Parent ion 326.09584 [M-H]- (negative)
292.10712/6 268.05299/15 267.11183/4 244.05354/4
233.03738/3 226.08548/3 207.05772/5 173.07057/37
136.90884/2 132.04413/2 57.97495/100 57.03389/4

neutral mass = 327.1041
formula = C17H17N3O2S
groups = amide; benzene ring; furan
smiles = CC1=C(C(=O)Nc2ccccc2)C(c2ccc(C)o2)NC(=S)N1
name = 6-methyl-4-(5-methyl-2-furyl)-N-phenyl-2-thioxo-1,2,3,4-tetrahydro-5-pyrimidinecarboxamide
instrument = Orbitrap ID-X
collision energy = 20% (normalized)
